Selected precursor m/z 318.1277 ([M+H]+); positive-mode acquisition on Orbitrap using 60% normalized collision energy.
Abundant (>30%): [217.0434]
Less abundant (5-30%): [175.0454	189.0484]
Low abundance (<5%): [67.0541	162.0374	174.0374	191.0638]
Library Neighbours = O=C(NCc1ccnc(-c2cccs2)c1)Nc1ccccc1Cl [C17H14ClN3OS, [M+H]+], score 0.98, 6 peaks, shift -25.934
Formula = C16H19N3O2S
Fragments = 217.0434 C11H9N2OS+, 189.0484 C10H9N2S+, 175.0454 C10H9NS+
Rdbe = 9
Smiles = c1csc(-c2cc(CNC(=O)NC3CCOCC3)ccn2)c1
